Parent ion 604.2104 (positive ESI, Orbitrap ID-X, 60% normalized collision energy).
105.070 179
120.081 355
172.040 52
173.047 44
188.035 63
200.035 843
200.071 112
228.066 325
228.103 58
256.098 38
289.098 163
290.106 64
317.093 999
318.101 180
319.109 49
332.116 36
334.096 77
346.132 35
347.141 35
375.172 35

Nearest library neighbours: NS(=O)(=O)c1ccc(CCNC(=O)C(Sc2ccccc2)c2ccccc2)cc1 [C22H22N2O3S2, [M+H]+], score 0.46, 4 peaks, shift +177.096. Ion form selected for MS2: [M+H]+. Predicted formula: C32H33N3O7S. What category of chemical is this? Pyrroloquinolines. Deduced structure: c1(OC)ccccc1CC(=O)NS(=O)(=O)Cc1ccc(N2Cc3c(c(OCC)c4cccnc4c3OCC)C2=O)c(C)c1.
